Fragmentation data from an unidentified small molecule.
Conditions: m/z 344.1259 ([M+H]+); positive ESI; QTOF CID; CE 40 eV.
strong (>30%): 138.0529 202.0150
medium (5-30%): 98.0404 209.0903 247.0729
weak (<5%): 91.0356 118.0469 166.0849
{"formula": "C12H20F3N3O3S", "groups": "sulfonamide; urea; pyrrolidine; trifluoromethyl", "name": "(3S,4S)-N-cyclobutyl-3-(dimethylsulfamoyl)-4-(trifluoromethyl)pyrrolidine-1-carboxamide", "smiles": "CN(C)S(=O)(=O)C1CN(C(=O)NC2CCC2)CC1C(F)(F)F"}
